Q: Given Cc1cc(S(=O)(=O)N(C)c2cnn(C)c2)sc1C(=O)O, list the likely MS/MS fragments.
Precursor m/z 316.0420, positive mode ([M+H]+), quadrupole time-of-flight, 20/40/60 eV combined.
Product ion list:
69.045 (9, C3H5N2+), 83.060 (19, C4H7N2+), 84.068 (3), 96.056 (23, C4H6N3+), 110.072 (100, C5H8N3+), 298.027 (3), 316.042 (85, C11H14N3O4S2+)
Collision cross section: 171.5
